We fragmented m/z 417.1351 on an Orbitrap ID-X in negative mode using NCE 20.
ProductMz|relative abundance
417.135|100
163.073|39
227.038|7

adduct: [M-H]-
formula: C18H20ClFN8O
precursor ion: C18H19ClFN8O-
smiles: c12nnn(CC)c1ncnc2N1CCN(CC(=O)Nc2ccc(F)c(Cl)c2)CC1
